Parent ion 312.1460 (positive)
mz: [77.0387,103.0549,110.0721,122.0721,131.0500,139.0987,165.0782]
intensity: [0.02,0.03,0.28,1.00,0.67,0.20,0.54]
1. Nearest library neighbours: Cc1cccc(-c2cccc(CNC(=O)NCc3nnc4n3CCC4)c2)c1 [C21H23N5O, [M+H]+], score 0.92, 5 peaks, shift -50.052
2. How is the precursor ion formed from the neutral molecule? [M+H]+
3. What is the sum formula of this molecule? C16H17N5O2
4. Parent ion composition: C16H18N5O2+
5. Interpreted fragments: 165.0782 C7H9N4O+; 139.0987 C6H11N4+; 131.0500 C9H7O+; 122.0721 C6H8N3+; 110.0721 C5H8N3+
6. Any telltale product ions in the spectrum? 77.0387 = phenyl
7. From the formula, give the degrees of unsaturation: 11
8. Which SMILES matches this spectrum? c1cccc2oc(CNC(=O)NCc3nnc4n3CCC4)cc12
9. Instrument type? Bruker timsTOF Pro 2
10. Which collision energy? 40 eV
11. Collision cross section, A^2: 172.0
